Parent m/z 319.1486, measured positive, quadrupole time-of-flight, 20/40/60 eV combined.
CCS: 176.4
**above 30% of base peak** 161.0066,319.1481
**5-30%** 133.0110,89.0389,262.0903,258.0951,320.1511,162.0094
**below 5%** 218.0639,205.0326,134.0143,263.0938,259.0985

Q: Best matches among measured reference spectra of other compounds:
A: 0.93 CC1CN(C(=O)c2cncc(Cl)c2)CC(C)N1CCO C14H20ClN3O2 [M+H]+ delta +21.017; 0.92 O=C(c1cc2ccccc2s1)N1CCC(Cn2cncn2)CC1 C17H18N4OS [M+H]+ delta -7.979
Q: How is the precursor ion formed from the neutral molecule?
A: [M+H]+
Q: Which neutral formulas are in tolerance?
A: C14H20F6O (-1.6 ppm), C22H19FO (-2.1 ppm), C9H24ClFN6OS (+2.6 ppm), C17H22N2O2S (+3.5 ppm), C10H19FN8OS (+8.4 ppm); 46 CHNOPSFCl formulas within 10 ppm
Q: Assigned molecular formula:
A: C17H22N2O2S
Q: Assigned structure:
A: CC1CN(C(=O)c2csc3ccccc23)CC(C)N1CCO
